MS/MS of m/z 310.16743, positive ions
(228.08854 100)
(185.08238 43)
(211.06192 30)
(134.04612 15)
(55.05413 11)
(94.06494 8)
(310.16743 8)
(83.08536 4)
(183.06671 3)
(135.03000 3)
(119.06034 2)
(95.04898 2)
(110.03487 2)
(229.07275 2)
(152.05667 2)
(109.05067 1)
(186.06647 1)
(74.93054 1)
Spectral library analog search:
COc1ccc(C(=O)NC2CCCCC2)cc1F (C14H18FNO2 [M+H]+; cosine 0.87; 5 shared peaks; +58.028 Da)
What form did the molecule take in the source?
[M+H]+
Which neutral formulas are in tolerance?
C14H28FNOS2 (+1.7 ppm), C13H27NO5S (-2.7 ppm), C11H21F2N5O3 (-3.5 ppm), C17H19N5O (+3.9 ppm), C9H20F5N5O (+4.4 ppm); 10 CHNOPSFCl formulas within 5 ppm
Neutral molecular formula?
C17H19N5O
Can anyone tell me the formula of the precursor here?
C17H20N5O+
Interpreted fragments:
228.08854 C11H10N5O+, 211.06192 C11H7N4O+, 185.08238 C10H9N4+, 183.06671 C10H7N4+, 134.04612 C5H4N5+, 83.08536 C6H11+, 55.05413 C4H7+
Compound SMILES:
[nH]1cnc2nc(Oc3ccccc3)nc(NC3CCCCC3)c12
MS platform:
Orbitrap ID-X
Energy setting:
NCE 45
